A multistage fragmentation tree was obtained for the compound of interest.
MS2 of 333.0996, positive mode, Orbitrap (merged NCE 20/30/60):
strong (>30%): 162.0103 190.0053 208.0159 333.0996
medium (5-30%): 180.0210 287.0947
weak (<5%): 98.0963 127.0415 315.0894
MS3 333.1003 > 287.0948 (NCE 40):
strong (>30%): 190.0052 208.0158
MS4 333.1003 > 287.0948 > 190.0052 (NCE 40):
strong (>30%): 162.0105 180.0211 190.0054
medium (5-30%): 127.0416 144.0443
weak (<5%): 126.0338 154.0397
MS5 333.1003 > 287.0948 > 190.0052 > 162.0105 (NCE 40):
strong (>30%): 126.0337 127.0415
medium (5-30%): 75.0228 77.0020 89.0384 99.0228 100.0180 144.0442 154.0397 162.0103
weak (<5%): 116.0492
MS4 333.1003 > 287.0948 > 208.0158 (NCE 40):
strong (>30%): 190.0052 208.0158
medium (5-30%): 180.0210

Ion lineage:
C17H18ClN2O3+ -(CH2O2)-> C16H16ClN2O+ -(C6H11N)-> C10H5ClNO+ -(CO)-> C9H5ClN+
{"adduct": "[M+H]+", "formula": "C17H17ClN2O3", "smiles": "CC1(C(=O)O)CCCN(C(=O)c2ccc(Cl)c3cccnc23)C1"}
